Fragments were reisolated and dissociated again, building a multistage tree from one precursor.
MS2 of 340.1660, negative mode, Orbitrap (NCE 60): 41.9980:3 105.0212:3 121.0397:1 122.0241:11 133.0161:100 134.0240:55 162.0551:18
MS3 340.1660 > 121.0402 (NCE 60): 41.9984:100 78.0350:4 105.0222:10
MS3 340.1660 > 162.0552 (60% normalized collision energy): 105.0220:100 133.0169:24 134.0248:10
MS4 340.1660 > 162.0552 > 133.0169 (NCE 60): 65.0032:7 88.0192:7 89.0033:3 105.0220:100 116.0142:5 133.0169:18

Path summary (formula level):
C19H22N3O3- -(C13H17NO2)-> C6H5N2O-
C19H22N3O3- -(C10H14N2O)-> C9H8NO2- -(C2H5)-> C7H3NO2-
Which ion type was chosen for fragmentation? [M-H]-
Chemical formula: C19H23N3O3
Name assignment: N'-(4-butoxy-3-ethoxybenzylidene)nicotinohydrazide
Which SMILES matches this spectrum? CCCCOc1ccc(C=NNC(=O)c2cccnc2)cc1OCC
